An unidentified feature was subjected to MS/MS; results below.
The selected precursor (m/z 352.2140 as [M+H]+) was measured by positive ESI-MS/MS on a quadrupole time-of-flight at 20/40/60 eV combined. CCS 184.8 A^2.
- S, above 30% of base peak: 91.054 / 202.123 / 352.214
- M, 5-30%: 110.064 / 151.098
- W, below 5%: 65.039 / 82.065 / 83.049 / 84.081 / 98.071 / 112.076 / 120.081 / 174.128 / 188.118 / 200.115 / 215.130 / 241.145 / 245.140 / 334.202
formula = C20H25N5O
smiles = Cc1cc(NC(=O)C2CN(Cc3ccccc3)CC2C)nn1CCC#N
